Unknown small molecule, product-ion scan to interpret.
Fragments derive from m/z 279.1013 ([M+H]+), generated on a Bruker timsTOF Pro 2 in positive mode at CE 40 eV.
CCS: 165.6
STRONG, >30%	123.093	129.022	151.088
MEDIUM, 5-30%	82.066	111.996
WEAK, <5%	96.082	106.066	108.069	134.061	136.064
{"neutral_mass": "278.0934", "precursor_ion": "C13H16ClN4O+", "fragments": "129.022 C5H6ClN2+, 123.093 C7H11N2+, 111.996 C5H3ClN+", "formula": "C13H15ClN4O", "rdbe": "8", "groups": "amide; pyridine; pyrazole; aryl chloride", "smiles": "n1c(C)c(CC(=O)Nc2cc(Cl)ccn2)c(C)n1C"}
